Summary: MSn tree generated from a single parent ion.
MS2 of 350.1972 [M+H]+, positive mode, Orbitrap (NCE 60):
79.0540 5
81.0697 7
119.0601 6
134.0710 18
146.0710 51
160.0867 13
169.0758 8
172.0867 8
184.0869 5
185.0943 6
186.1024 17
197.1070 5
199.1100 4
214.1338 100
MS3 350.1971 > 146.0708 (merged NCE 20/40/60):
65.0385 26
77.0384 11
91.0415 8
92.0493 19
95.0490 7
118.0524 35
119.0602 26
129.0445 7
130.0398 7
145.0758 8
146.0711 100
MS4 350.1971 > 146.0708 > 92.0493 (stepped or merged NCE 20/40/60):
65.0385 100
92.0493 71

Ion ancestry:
C20H24N5O+ -(C12H16N2O)-> C8H8N3+ -(C2H2N2)-> C6H6N+
1. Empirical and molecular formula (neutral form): C20H23N5O
2. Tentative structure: c1ccc2[nH]c(N3CCC(COc4ccc(C5CC5)nn4)CC3)nc2c1
